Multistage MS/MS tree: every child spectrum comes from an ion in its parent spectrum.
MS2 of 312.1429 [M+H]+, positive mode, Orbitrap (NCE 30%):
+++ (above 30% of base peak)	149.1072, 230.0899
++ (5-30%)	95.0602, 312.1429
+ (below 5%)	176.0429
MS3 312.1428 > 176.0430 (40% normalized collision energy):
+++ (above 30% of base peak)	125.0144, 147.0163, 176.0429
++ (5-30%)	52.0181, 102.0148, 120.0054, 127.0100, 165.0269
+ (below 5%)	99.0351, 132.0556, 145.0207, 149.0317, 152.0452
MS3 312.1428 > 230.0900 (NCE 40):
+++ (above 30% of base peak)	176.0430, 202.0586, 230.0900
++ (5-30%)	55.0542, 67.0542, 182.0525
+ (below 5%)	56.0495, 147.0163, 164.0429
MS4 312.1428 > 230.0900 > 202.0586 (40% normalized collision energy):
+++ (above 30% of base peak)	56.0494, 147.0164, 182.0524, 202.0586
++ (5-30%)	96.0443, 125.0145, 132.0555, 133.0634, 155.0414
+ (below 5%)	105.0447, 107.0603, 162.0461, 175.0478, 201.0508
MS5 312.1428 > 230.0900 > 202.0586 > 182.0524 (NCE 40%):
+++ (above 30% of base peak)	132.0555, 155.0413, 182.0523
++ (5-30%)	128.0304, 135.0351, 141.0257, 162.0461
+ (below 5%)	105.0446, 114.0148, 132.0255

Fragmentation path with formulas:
C14H17F3N5+ -(C8H12N2)-> C6H5F3N3+
C14H17F3N5+ -(C4H6N2)-> C10H11F3N3+ -(C2H4)-> C8H7F3N3+ -(FH)-> C8H6F2N3+
Q: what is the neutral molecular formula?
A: C14H16F3N5
Q: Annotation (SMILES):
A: Cn1cc(C2CCCCN2c2cc(C(F)(F)F)ncn2)cn1
